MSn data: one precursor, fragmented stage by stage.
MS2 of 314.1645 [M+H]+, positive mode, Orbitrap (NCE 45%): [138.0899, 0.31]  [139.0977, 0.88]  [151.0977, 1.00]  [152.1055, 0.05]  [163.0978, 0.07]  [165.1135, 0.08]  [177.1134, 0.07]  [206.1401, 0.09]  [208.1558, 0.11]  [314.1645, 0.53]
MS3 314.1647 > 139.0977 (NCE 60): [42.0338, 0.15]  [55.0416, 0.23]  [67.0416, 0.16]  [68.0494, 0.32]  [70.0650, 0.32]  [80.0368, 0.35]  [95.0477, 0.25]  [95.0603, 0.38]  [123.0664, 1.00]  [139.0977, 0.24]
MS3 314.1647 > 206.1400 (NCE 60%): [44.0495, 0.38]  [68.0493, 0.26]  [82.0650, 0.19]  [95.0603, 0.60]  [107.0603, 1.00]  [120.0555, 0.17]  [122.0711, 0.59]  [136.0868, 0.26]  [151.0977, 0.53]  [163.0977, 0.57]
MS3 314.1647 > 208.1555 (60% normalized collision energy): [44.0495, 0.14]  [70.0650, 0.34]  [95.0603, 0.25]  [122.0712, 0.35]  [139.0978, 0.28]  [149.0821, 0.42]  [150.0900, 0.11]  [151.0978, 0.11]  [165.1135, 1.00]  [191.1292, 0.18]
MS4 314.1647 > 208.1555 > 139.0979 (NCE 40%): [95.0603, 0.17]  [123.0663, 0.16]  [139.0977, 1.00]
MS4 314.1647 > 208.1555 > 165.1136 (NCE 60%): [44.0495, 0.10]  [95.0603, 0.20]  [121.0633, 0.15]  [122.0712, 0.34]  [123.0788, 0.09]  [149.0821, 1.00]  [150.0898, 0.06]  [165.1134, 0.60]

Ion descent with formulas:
C13H24N5O2S+ -(C7H13NO2S)-> C6H11N4+
C13H24N5O2S+ -(C3H8O2S)-> C10H16N5+
C13H24N5O2S+ -(C3H6O2S)-> C10H18N5+ -(C4H7N)-> C6H11N4+
C13H24N5O2S+ -(C3H6O2S)-> C10H18N5+ -(C2H5N)-> C8H13N4+
What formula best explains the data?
C13H23N5O2S
Top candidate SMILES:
CCCS(=O)(=O)N1CCN(c2cc(N(C)C)cnn2)CC1
